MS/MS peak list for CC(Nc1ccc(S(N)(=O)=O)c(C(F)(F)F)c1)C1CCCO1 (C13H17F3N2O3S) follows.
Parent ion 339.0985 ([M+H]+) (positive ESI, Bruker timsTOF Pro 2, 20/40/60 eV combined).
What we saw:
mz,intensity,formula
81.0708,4,C6H9+
99.0813,93,C6H11O+
161.0452,6,
185.0455,6,
187.0608,7,
198.0533,5,C10H7F3N+
212.0693,11,C11H9F3N+
241.0261,8,C7H8F3N2O2S+
241.1080,6,
258.1106,4,C13H15F3NO+
265.0258,7,C9H8F3N2O2S+
267.0424,10,C9H10F3N2O2S+
299.0863,4,C13H16FN2O3S+
319.0931,6,C13H17F2N2O3S+
321.0892,12,C13H16F3N2O2S+
339.0994,100,C13H18F3N2O3S+
Ion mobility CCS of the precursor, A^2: 175.6
